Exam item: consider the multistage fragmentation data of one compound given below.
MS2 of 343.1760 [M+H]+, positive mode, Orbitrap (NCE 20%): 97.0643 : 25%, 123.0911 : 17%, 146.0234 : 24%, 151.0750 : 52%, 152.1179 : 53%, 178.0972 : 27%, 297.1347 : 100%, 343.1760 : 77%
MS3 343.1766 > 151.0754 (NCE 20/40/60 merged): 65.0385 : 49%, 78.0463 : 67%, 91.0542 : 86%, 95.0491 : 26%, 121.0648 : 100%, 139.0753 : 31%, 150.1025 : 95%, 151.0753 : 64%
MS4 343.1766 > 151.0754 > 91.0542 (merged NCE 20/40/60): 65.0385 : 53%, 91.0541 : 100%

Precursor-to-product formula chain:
C18H23N4O3+ -(C9H12N4O)-> C9H11O2+ -(C2H4O2)-> C7H7+
Give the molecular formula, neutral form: C18H22N4O3. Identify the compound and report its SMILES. n1(C)cc(C2CCN(C(=O)Nc3ccc(C(=O)OCC)cc3)C2)cn1.
